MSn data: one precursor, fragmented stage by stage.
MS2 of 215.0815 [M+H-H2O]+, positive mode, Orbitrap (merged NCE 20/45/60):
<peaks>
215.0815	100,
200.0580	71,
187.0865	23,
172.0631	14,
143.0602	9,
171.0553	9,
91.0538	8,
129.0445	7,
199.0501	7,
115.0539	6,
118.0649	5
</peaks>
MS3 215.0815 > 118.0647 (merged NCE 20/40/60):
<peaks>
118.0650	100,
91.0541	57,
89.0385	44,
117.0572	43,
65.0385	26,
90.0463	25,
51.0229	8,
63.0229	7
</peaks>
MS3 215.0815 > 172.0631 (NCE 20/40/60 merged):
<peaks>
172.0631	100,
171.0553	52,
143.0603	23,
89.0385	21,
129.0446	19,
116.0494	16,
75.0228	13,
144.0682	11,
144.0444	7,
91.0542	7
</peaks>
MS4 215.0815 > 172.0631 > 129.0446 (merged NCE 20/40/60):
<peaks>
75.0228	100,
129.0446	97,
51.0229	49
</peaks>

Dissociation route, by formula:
C12H11N2O2+ -(C2H3O)-> C10H8N2O+ -(C2H3O)-> C8H5N2+
{"formula": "C12H12N2O3", "name": "3-(2-methoxyphenyl)-1-methyl-1H-pyrazole-4-carboxylic acid", "smiles": "OC(=O)c1cn(C)nc1-c1ccccc1OC"}
